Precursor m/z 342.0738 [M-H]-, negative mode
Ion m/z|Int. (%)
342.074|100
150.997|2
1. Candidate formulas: C17H17N3OS2 (-0.7 ppm), C15H19FNO3PS (+1.0 ppm), C10H14FN9S2 (+3.8 ppm); 45 CHNOPSFCl formulas within 5 ppm
2. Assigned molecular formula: C17H17N3OS2
3. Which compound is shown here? N-[5-(4-tert-butylphenyl)-1,3,4-thiadiazol-2-yl]thiophene-2-carboxamide
4. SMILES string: CC(C)(C)c1ccc(-c2nnc(NC(=O)c3cccs3)s2)cc1
5. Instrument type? Orbitrap ID-X
6. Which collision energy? 20% (normalized)
